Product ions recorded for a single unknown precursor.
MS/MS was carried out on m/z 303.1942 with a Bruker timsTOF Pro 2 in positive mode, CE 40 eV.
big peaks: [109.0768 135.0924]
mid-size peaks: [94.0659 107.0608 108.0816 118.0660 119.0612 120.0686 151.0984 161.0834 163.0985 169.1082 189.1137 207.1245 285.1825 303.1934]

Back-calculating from [M+H]+, 303.1942 - 1.0073 yields a neutral mass of 302.1869 Da.
At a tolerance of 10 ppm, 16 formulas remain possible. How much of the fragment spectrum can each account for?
C13H27N4O2P -0.8 ppm, 84%
C12H23FN6O2 +0.9 ppm, 84%
C15H22N6O +4.7 ppm, 100%
Consensus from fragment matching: C15H22N6O (+4.7 ppm error, RDBE 8).
Fragment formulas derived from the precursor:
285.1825 C15H21N6+, loss of water (H2O)
151.0984 C7H11N4+, loss of C8H12N2O
135.0924 C8H11N2+, loss of C7H12N4O
109.0768 C6H9N2+, loss of C9H14N4O
94.0659 C6H8N+, loss of C9H15N5O
Likely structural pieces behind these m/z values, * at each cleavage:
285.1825 *C(C)CNc1cc(N2CCCc3c(cnn3C)C2)ncn1
135.0924 *CCCc1c(C*)cnn1C
Taken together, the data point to CC(O)CNc1cc(N2CCCc3c(cnn3C)C2)ncn1 (C15H22N6O).
A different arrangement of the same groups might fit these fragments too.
